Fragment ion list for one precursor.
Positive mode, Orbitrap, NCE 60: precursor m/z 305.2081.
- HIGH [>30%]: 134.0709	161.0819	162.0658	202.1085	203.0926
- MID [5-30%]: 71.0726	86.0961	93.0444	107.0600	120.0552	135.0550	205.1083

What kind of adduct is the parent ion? [M+H]+
Write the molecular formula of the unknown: C15H24N6O
Connectivity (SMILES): Cc1nn(C)c(-n2ccnc2C)c1C(=O)NC(C)CN(C)C
